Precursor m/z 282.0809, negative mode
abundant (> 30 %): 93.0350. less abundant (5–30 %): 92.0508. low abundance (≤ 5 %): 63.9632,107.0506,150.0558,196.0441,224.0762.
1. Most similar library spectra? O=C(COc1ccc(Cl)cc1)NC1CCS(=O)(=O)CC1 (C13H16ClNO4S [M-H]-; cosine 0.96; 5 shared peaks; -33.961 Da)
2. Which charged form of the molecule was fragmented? [M-H]-
3. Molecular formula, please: C13H17NO4S
4. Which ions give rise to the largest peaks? 93.0350 C6H5O-, 92.0508 C6H6N-
5. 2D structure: O=C(COc1ccccc1)NC1CCS(=O)(=O)CC1
6. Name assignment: N-(1,1-dioxo-1lambda6-thian-4-yl)-2-phenoxyacetamide
7. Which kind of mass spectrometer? Bruker timsTOF Pro 2
8. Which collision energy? 40 eV
9. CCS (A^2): 163.9
